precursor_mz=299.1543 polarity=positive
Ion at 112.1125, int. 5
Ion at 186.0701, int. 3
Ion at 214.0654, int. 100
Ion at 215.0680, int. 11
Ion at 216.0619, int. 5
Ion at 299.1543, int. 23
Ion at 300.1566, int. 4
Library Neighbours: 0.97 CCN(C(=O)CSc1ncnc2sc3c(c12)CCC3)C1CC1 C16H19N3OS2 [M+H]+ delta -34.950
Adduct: [M+H]+
Candidate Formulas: C13H28ClO3P (+1.9 ppm), C13H22N4O2S (+2.3 ppm), C8H23ClN8S (+5.1 ppm); 27 CHNOPSFCl formulas within 10 ppm
Formula: C13H22N4O2S
Precursor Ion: C13H23N4O2S+
Fragments: 214.0654 C8H12N3O2S+; 186.0701 C7H12N3OS+; 112.1125 C7H14N+
Groups: amide, methoxy, thioether
Smiles: COCCn1cnnc1SC(C)C(=O)NC1CCCC1
Instrument: Bruker timsTOF Pro 2
Collision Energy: 20 eV
Ccs: 172.2
